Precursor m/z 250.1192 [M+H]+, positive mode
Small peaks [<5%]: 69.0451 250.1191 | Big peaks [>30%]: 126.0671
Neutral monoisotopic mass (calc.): 249.1113. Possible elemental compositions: C12H15N3O3 (+2.3 ppm), C10H20NO4P (-4.3 ppm), C12H18ClF2N (+9.4 ppm); 10 CHNOPSFCl formulas within 10 ppm. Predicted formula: C12H15N3O3. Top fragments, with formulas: 126.0671 C5H8N3O+. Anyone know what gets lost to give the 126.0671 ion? C7H8O2. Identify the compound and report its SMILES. COc1cccc(OCCn2ncn(C)c2=O)c1. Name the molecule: 1-[2-(3-methoxyphenoxy)ethyl]-4-methyl-4,5-dihydro-1H-1,2,4-triazol-5-one. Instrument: Bruker timsTOF Pro 2. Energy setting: 20 eV. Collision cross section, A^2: 155.5.
